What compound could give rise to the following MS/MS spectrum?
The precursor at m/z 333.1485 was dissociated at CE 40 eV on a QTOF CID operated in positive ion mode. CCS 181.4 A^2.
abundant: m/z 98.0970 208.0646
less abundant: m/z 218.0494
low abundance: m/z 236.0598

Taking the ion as [M+H]+, the neutral mass is 333.1485 - 1.0073 = 332.1412 Da.
Accurate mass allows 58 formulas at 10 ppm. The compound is C17H21ClN4O (+2.5 ppm, 9 rings plus double bonds).
Top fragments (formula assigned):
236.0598 C11H11ClN3O+, loss of C6H11N
218.0494 C11H9ClN3+, loss of C6H13NO
208.0646 C10H11ClN3+, loss of C7H11NO
98.0970 C6H12N+, loss of C11H10ClN3O
Cleavage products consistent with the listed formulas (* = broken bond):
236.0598 *C(=O)Nc1cc(C)n(-c2cccc(Cl)c2)n1
208.0646 *Nc1cc(C)n(-c2cccc(Cl)c2)n1
98.0970 *C1CCCCCN1
Taken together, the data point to Cc1cc(NC(=O)C2CCCCCN2)nn1-c1cccc(Cl)c1 (C17H21ClN4O).
